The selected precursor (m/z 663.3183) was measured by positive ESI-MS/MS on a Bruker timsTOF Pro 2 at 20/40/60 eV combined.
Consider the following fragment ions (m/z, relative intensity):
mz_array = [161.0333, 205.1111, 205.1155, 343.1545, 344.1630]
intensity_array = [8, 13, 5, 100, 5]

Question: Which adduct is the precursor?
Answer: [2M+Na]+
Question: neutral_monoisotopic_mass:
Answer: 320.1649
Question: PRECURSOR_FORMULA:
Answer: C32H42F2N8NaO4+
Question: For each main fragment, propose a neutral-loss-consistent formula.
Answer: 343.1545 C16H21FN4NaO2+; 205.1111 C10H15FN2Na+
Question: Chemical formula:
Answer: C16H21FN4O2
Question: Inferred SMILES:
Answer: Cc1cc(CNC(=O)NC(C)c2cc(F)ccc2N(C)C)on1
Question: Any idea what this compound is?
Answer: 1-{1-[2-(dimethylamino)-5-fluorophenyl]ethyl}-3-[(3-methyl-1,2-oxazol-5-yl)methyl]urea
